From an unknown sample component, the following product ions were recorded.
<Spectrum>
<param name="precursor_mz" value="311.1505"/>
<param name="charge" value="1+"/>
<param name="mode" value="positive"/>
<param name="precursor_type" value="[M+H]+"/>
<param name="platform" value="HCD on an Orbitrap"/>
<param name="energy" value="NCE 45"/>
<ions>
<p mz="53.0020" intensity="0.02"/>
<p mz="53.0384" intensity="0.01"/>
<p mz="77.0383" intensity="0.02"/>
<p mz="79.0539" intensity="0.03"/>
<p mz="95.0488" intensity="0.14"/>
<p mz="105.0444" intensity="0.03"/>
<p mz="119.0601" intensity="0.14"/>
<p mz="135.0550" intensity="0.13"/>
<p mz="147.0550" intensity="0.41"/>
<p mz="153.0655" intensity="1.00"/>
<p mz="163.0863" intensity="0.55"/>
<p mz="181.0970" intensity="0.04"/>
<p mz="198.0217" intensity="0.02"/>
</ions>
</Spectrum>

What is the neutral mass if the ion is [M+H]+? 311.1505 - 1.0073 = 310.1432 Da.
Entry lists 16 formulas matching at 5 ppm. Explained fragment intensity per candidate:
C8H20FN8O2P +0.4 ppm, 71%
C17H18N4O2 +0.8 ppm, 99%
C10H18N10S -1.4 ppm, 9%
C14H19FN4O3 -2.9 ppm, 99%
C15H23N2O3P -4.5 ppm, 99%
Candidate C17H18N4O2 preferred (+0.8 ppm, RDBE 11); candidates such as C14H19FN4O3 achieve the same coverage only with more heteroatom kinds.
With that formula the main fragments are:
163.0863 C9H11N2O+, loss of C8H8N2O
147.0550 C8H7N2O+, loss of C9H12N2O
135.0550 C7H7N2O+, loss of C10H12N2O
119.0601 C7H7N2+, loss of C10H12N2O2
Assigned: 4-(3-cyclopropyl-1-ethyl-1H-pyrazole-5-carbonyl)-1,2,3,4-tetrahydroquinoxalin-2-one / C17H18N4O2 / CCn1nc(C2CC2)cc1C(=O)N1CC(=O)Nc2ccccc21
